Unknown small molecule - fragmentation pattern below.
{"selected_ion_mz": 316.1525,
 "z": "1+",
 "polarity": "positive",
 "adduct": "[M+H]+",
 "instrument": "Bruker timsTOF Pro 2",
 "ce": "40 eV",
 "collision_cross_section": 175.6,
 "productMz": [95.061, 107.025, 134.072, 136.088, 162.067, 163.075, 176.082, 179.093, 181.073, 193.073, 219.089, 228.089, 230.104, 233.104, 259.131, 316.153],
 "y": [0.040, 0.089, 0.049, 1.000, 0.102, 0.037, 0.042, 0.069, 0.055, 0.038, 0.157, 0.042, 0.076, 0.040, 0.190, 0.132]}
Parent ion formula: C14H18N7O2+
What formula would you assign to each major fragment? 259.131 C12H15N6O+; 219.089 C10H11N4O2+; 181.073 C7H9N4O2+; 179.093 C8H11N4O+; 162.067 C8H8N3O+; 136.088 C7H10N3+; 134.072 C7H8N3+; 107.025 C5H3N2O+
Formula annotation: C14H17N7O2
Key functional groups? aniline nitrogen, nitrile, pyrimidine
What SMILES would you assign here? Cc1nnc2n1CC(Nc1c(C#N)c(=O)n(C)c(=O)n1C)CC2
